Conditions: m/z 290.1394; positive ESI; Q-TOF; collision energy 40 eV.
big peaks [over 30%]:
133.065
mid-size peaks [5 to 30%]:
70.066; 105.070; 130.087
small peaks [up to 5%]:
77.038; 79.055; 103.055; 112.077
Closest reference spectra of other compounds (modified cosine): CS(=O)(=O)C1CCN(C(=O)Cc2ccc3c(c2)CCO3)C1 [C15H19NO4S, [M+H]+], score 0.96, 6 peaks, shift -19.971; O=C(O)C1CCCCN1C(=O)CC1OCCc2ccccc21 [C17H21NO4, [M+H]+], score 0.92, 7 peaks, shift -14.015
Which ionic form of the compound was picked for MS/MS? [M+H]+
Candidate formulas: C9H19N7O2S (+0.1 ppm), C9H16F5N5 (-1.6 ppm), C16H19NO4 (+2.5 ppm), C17H20FNS (+7.2 ppm), C13H23NO4S (-9.2 ppm); 22 CHNOPSFCl formulas within 10 ppm
What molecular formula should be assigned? C16H19NO4
Groups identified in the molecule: carboxylic acid, amide, benzene ring, pyrrolidine
Please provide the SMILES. O=C(O)CC1CCCN1C(=O)Cc1ccc2c(c1)CCO2
